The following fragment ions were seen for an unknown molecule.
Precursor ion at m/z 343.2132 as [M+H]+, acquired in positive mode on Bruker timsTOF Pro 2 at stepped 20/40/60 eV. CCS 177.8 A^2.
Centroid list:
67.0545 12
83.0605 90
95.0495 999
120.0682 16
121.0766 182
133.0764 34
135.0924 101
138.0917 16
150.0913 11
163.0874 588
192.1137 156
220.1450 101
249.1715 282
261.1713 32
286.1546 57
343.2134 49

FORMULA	C19H26N4O2
SMILES	N(Cc1ccc(C)o1)CC1CCC(=O)N(C2CC2)C1c1nccn1C
